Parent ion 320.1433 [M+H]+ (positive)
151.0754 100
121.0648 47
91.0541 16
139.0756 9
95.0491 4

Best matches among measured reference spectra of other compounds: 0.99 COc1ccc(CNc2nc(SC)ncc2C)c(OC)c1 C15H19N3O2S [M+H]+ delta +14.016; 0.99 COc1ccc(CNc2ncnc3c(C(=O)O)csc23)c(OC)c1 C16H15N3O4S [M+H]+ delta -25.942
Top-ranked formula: C16H21N3O2S
Elemental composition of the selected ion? C16H22N3O2S+
What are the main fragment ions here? 151.0754 C9H11O2+, 139.0756 C8H11O2+, 121.0648 C8H9O+, 95.0491 C6H7O+, 91.0541 C7H7+
What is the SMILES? COc1cc(OC)ccc1CNCCCSc1ncccn1
Instrument: Orbitrap ID-X
Collision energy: merged NCE 15/20/60
